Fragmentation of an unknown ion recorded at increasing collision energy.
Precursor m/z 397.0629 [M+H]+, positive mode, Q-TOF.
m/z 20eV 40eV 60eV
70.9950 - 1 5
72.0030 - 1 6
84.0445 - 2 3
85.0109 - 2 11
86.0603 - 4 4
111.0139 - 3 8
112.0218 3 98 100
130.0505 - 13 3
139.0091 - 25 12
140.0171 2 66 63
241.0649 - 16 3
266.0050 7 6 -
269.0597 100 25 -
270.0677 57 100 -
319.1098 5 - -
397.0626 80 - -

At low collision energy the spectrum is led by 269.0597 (C11H13N2O4S+); at high energy, 112.0218 (C5H6NS+) takes over.
FRAGMENTS	269.0597 C11H13N2O4S+, 241.0649 C10H13N2O3S+, 140.0171 C6H6NOS+, 130.0505 C5H8NO3+, 112.0218 C5H6NS+
FORMULA	C17H17ClN2O5S
SMILES	c1cc(OCc2nc(C)c(C(=O)N3CCOC(C(=O)O)C3)s2)ccc1Cl
NAME	4-{2-[(4-chlorophenoxy)methyl]-4-methyl-1,3-thiazole-5-carbonyl}morpholine-2-carboxylic acid
